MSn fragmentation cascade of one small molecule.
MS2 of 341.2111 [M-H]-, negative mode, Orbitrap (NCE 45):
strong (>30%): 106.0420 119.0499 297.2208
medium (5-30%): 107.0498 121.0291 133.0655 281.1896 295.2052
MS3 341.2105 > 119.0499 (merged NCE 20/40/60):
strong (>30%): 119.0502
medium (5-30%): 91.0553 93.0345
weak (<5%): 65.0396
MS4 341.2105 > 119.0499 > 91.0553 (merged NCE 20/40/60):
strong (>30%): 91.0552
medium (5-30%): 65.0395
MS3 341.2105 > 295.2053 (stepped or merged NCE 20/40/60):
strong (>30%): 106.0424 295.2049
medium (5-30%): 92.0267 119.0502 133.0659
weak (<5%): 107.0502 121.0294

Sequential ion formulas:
C22H29O3- -(C14H22O2)-> C8H7O- -(CO)-> C7H7-
C22H29O3- -(CH2O2)-> C21H27O-
FORMULA	C22H30O3
CLASS	Benzene and substituted derivatives / Benzoic acids and derivatives
NP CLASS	Polyketides / Aromatic polyketides / Catechols with side chains
SMILES	C=CCC=CCC=CCCCCCCCc1cccc(O)c1C(=O)O
NAME	2-Hydroxy-6-pentadeca-8,11,14-trienylbenzoic acid
MAIN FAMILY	Anacardiaceae
